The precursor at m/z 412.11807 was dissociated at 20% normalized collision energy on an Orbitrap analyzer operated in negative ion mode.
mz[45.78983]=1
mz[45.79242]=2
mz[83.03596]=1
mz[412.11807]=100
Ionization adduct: [M-H]-
Mass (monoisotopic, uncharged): 413.1255
Q: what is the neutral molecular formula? C20H20ClN5O3
Report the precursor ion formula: C20H19ClN5O3-
Rings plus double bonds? 13
Structure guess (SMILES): O=c1[nH]cnc2cc(N3CCN(C(C)c4ccccc4Cl)CC3)c([N+](=O)[O-])cc12
